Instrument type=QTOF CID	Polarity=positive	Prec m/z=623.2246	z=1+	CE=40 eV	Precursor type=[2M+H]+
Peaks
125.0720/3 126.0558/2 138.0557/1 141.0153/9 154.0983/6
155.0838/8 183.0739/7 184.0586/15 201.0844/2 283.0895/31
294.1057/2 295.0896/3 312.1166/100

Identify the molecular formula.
C14H15F2N3O3
Please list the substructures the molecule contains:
amide, lactam, benzene ring, aryl fluoride
Give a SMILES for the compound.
C1(=O)CC(C(=O)NCCNC(=O)c2ccc(F)cc2F)CN1
